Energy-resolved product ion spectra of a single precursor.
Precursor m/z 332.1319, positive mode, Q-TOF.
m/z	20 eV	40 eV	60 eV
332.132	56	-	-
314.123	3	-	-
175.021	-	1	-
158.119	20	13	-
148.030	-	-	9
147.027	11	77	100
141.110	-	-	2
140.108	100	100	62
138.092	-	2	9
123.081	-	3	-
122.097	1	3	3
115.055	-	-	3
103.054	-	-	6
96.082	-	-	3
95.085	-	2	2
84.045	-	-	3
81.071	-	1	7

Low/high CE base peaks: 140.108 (C8H14NO+) / 147.027 (C9H7S+).
So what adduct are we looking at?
[M+H]+
Which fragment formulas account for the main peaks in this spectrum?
158.119 C8H16NO2+, 147.027 C9H7S+, 140.108 C8H14NO+
Molecular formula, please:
C18H21NO3S
SMILES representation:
C(=O)(Cc1csc2ccccc12)N1CCCCC1CCC(=O)O
